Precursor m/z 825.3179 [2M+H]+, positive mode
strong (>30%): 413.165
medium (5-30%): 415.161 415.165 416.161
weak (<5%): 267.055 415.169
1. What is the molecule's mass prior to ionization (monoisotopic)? 412.1554
2. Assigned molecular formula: C23H25ClN2O3
3. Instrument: Bruker timsTOF Pro 2
4. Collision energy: 20 eV
5. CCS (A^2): 288.1
